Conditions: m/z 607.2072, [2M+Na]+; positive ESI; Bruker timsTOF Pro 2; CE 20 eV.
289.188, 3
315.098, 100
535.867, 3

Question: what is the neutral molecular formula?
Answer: C11H20N2O5S
